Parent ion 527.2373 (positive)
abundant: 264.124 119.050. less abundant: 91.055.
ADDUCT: [2M+H]+
FORMULA: C14H17NO4
GROUPS: carboxylic acid, amide, alcohol, benzene ring, piperidine
SMILES: Cc1ccccc1C(=O)N1CCC(O)(C(=O)O)CC1
INSTRUMENT: Bruker timsTOF Pro 2
COLLISION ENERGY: 20/40/60 eV combined
CCS: 229.1
